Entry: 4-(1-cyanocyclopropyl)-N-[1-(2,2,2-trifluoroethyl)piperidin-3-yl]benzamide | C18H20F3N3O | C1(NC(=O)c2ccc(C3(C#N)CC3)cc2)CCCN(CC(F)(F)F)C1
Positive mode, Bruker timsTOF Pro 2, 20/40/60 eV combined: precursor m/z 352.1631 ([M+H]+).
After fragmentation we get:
110.022:6[C3H3F3N+] 115.055:27 116.053:6 138.053:7[C5H7F3N+] 142.066:10 166.085:56[C7H11F3N+] 170.061:65[C11H8NO+] 352.164:100[C18H21F3N3O+]
CCS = 187.9
